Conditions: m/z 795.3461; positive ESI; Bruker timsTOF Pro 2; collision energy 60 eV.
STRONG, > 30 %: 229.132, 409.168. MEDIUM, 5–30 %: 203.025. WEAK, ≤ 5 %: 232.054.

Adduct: [2M+Na]+
Formula: C20H26N4O2S
Fragments: 203.025 C8H8N2NaOS+
Groups: aniline nitrogen, urea, benzene ring, piperazine, thiazole
Smiles: CCOc1ccccc1N1CCN(C(=O)NC(c2nccs2)C2CC2)CC1
